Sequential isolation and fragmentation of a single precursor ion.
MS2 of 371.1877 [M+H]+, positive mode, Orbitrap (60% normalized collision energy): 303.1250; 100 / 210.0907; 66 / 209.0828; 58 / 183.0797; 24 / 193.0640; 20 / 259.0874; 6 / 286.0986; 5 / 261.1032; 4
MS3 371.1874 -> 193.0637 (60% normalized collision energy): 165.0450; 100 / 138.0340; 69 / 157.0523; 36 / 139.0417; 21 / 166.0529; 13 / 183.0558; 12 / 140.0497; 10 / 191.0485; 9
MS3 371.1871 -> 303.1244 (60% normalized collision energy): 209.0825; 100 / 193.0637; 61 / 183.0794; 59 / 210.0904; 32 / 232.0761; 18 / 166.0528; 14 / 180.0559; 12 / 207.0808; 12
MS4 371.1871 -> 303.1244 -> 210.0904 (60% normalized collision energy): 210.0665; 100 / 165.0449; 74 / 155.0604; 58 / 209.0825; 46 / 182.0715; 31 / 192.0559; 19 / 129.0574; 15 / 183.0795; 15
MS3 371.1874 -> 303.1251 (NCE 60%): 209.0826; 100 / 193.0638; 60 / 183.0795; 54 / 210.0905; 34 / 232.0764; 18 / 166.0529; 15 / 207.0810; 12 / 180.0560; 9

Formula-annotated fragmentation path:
C23H23N4O+ -(C5H8)-> C18H15N4O+
C23H23N4O+ -(C5H8)-> C18H15N4O+
Q: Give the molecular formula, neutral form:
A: C23H22N4O
Q: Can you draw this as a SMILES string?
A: c1ccccc1Oc1ccc(-c2cn(C3CCCC3)c3ncnc(N)c23)cc1
